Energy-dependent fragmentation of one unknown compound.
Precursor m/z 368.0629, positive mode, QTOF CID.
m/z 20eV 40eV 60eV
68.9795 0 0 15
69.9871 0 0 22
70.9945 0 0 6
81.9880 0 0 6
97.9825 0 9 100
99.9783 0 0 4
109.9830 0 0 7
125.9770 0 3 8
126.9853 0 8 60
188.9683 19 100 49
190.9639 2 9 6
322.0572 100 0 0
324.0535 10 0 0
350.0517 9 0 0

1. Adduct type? [M+H]+
2. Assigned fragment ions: 322.0572 C15H16NO3S2+, 188.9683 C6H5O3S2+
3. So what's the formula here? C16H17NO5S2
4. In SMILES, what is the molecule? CC(CNC(=O)c1ccc(S(C)(=O)=O)s1)(C(=O)O)c1ccccc1
